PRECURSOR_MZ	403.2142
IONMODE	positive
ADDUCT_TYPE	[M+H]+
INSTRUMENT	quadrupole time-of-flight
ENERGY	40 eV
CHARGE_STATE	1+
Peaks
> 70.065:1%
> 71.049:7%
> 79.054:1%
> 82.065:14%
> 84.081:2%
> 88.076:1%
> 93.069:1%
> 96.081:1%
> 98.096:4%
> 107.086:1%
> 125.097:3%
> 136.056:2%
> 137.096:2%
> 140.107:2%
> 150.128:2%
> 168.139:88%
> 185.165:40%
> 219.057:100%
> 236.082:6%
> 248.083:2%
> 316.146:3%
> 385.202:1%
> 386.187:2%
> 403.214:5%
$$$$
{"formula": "C21H27FN4O3", "smiles": "Cc1cc(F)ccc1-n1cc(O)c(C(=O)N2CCC(C3OCCCC3N)CC2)n1", "name": "3-[4-(3-aminooxan-2-yl)piperidine-1-carbonyl]-1-(4-fluoro-2-methylphenyl)-1H-pyrazol-4-ol"}
